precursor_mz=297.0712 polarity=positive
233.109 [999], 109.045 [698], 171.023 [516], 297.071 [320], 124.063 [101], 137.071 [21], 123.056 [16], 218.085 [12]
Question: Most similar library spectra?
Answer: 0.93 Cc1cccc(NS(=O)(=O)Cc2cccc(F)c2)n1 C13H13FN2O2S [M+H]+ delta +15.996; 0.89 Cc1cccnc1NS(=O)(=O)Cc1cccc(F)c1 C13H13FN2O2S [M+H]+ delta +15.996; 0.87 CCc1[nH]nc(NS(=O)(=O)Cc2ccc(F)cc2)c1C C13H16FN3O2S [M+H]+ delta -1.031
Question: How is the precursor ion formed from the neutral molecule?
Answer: [M+H]+
Question: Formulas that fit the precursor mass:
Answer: C8H16F3O6P (+0.9 ppm), C13H13FN2O3S (+2.8 ppm), C10H11F3N2O5 (+6.5 ppm); 60 CHNOPSFCl formulas within 10 ppm
Question: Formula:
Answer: C13H13FN2O3S
Question: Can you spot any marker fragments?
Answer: 109.045 = fluorobenzyl
Question: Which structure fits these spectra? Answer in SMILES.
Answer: COc1cccnc1NS(=O)(=O)Cc1cccc(F)c1
Question: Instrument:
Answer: Bruker timsTOF Pro 2
Question: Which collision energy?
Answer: 20 eV
Question: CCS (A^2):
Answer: 156.2
